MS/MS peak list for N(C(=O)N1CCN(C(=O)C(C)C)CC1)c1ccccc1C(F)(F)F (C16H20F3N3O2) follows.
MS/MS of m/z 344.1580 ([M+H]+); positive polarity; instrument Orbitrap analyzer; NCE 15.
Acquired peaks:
- tall: 87.0915 113.0708 157.1334
- medium: 43.0543 71.0490 183.1128 344.1575
